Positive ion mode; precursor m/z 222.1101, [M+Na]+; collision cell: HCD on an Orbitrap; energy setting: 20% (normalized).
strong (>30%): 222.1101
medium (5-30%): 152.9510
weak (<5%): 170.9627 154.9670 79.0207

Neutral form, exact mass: 199.1208
Possible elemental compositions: C10H17NO3 (+0.2 ppm)
Give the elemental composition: C10H17NO3
